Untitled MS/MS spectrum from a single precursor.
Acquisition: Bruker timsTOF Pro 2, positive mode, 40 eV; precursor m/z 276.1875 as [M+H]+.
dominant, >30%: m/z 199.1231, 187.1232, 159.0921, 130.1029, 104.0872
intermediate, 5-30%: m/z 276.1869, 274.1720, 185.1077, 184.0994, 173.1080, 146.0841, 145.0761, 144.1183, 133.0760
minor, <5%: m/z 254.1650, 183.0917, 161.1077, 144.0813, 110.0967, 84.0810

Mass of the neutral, [M+H]+ basis: 276.1875 - 1.0073 = 275.1802 Da
Mass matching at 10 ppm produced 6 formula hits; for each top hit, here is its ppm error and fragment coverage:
C16H22FN3 +1.6 ppm, 98%
C13H23F2N3O -2.5 ppm, 43%
C6H20F3N9 +3.1 ppm, 73%
C15H27ClFN -5.0 ppm, 41%
m/z 130.1029 -> C7H13FN+ (from C16H22FN3); no match within C6H20F3N9.
Final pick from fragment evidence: C16H22FN3, at +1.6 ppm, RDBE 7.
Interpretation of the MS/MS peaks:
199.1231 C13H15N2+, loss of C3H8FN
187.1232 C12H15N2+, loss of C4H8FN
185.1077 C12H13N2+, loss of C4H10FN
159.0921 C10H11N2+, loss of C6H12FN
146.0841 C9H10N2+, loss of C7H13FN
145.0761 C9H9N2+, loss of C7H14FN
144.1183 C8H15FN+, loss of C8H8N2
130.1029 C7H13FN+, loss of C9H10N2
104.0872 C5H11FN+, loss of C11H12N2
Structure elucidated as Cc1ccc2[nH]c(C3CCCN(CCCF)C3)nc2c1; its formula is C16H22FN3.
